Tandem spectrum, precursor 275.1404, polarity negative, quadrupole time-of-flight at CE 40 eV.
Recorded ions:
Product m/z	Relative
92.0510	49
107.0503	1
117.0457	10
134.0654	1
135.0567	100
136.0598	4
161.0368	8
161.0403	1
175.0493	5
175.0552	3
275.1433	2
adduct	[M-H]-
formula	C15H20N2O3
smiles	NC(=O)c1ccc(NC(=O)CCC2CCCCO2)cc1
